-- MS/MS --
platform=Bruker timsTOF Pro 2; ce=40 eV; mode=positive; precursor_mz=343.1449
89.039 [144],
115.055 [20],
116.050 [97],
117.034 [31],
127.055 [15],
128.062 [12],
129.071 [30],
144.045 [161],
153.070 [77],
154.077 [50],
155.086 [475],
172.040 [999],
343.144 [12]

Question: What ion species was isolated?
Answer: [M+H]+
Question: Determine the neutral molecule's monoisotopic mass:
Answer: 342.1368
Question: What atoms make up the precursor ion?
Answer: C22H19N2O2+
Question: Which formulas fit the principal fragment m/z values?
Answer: 172.040 C10H6NO2+; 155.086 C12H11+; 154.077 C12H10+; 153.070 C12H9+; 144.045 C9H6NO+; 117.034 C8H5O+; 116.050 C8H6N+; 89.039 C7H5+
Question: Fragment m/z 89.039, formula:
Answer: C7H5+
Question: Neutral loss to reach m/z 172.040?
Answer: C12H13N
Question: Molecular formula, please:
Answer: C22H18N2O2
Question: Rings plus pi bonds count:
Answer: 15
Question: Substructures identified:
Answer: amide; benzene ring
Question: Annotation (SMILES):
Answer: c1ncoc1-c1ccc(C(=O)NCCc2cccc3ccccc23)cc1
